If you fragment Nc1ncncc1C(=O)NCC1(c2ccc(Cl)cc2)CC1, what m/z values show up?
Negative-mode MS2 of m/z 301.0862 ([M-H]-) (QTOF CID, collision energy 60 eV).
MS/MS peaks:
         n         MZ       Int. annotation
         1    94.0404       1.00    C4H4N3-
         2   147.0327       0.21
         3    67.0289       0.10
         4    65.0148       0.10
Ion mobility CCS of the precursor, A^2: 180.2
